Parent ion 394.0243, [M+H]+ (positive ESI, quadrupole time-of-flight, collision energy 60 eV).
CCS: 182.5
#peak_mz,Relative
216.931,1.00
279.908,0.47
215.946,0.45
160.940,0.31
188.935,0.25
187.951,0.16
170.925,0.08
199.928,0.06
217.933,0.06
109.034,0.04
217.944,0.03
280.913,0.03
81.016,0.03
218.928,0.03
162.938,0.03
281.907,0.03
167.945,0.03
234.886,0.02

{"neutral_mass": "393.0158", "precursor_ion": "C13H18BrFN3O3S+", "fragments": "279.908 C7H4BrFNO3S+, 215.946 C7H4BrFNO+, 187.951 C6H4BrFN+, 170.925 C6HBrF+", "formula": "C13H17BrFN3O3S", "rdbe": "6", "groups": "amide, secondary amine, sulfonamide, benzene ring, piperidine, aryl fluoride, aryl bromide", "smiles": "CNC1CCCN(C(=O)c2cc(F)cc(S(N)(=O)=O)c2Br)C1"}
